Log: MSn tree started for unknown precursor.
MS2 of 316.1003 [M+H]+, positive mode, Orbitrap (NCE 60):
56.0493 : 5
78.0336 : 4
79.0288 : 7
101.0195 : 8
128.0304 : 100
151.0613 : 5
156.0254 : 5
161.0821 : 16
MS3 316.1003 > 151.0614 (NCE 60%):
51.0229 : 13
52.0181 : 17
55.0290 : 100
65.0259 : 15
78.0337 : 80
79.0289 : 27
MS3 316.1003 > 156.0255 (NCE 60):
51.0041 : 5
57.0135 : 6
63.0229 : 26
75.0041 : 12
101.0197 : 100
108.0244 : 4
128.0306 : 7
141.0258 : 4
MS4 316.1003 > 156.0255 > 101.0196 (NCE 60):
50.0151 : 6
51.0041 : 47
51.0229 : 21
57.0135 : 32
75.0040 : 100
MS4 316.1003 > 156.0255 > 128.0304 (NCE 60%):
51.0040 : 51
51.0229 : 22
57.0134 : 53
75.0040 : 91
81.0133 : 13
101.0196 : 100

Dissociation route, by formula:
C15H12F2N5O+ -(C8H8N4)-> C7H4F2NO+ -(C2HNO)-> C5H3F2+
C15H12F2N5O+ -(C8H8N4)-> C7H4F2NO+ -(CO)-> C6H4F2N+
{"formula": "C15H11F2N5O", "smiles": "c1(F)ccc(NC(=O)c2ccc3nnc(C4CC4)n3n2)cc1F"}
